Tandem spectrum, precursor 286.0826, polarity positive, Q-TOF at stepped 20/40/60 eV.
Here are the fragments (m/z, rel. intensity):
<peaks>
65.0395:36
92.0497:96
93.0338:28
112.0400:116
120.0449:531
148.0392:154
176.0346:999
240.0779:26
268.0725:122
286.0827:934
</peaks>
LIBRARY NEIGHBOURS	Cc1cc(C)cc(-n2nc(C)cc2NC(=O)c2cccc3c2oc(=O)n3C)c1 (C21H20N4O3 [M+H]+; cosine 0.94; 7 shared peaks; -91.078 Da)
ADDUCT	[M+H]+
NEUTRAL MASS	285.0750
FORMULA	C14H11N3O4
SMILES	Cn1c(=O)oc2c(C(=O)Nc3ccncc3O)cccc21
